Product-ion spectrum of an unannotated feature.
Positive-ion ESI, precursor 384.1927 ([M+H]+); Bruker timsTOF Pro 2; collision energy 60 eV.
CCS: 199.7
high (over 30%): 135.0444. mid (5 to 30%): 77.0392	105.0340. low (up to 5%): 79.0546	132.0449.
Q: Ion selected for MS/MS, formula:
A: C21H26N3O4+
Q: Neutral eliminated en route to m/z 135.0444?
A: C13H19N3O2
Q: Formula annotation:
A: C21H25N3O4
Q: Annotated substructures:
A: amide; aniline nitrogen; benzene ring
Q: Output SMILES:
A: O1COc2cc(CNC(=O)CNc3ccccc3C(=O)NC(C)(C)C)ccc21
